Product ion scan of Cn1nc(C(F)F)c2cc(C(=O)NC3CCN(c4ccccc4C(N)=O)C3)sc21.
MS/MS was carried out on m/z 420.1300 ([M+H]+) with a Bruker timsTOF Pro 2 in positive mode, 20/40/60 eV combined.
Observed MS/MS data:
mz_values: [77.039, 105.034, 130.066, 154.066, 172.077, 215.010, 232.036, 403.104, 420.131]
intensity_values: [0.05, 0.24, 0.02, 0.71, 1.00, 0.30, 0.05, 0.22, 0.34]
